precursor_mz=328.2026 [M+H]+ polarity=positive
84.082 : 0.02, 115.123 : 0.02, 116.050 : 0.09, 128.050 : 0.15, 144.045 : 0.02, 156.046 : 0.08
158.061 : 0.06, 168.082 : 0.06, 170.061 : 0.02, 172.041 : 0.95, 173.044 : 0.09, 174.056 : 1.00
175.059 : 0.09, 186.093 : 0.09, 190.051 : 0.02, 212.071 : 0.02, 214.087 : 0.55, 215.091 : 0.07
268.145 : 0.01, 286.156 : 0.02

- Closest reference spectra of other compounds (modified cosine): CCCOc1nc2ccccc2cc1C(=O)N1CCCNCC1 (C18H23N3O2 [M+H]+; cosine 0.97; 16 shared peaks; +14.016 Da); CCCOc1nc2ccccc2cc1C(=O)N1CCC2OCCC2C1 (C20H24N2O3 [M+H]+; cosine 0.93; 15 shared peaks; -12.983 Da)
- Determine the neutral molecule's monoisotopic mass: 327.1947
- Possible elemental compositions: C13H31Cl2N5 (-1.0 ppm), C11H27ClFN7O (+1.1 ppm), C19H25N3O2 (+2.0 ppm); 27 CHNOPSFCl formulas within 10 ppm
- Candidate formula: C19H25N3O2
- Which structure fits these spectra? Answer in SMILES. CCCOc1nc2ccccc2cc1C(=O)N1CCC(CNC)C1
- Instrument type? Bruker timsTOF Pro 2
- Collision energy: 40 eV
- Collision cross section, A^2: 179.1
